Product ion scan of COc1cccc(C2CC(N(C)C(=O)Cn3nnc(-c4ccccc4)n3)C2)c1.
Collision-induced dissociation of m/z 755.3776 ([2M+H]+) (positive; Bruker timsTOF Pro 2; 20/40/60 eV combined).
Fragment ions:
mz,rel. int.
119.0490,2
146.0722,3
159.0826,3
161.0970,45
190.0989,6
190.1214,2
350.1882,46
378.1934,100
